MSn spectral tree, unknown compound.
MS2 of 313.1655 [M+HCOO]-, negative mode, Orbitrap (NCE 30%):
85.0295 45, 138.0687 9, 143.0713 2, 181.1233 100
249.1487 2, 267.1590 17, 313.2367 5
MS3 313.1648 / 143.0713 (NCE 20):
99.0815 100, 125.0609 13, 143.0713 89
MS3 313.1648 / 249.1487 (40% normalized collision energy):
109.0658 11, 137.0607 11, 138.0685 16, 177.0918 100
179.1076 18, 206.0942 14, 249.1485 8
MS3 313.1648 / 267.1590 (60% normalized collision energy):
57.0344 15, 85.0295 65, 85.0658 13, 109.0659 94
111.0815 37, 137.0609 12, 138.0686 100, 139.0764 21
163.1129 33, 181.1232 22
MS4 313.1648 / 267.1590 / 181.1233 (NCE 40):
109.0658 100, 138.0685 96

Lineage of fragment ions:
C16H25O6-, minus C9H14O3 gives C7H11O3-
C16H25O6-, minus CH4O3 gives C15H21O3-
C16H25O6-, minus CH2O2 gives C15H23O4-, minus C4H6O2 gives C11H17O2-
FORMULA: C15H24O4
SMILES: CC(C)C(=O)C1(C(C)CC(=O)O)CCC(C)C(=O)C1
NAME: Acoric acid
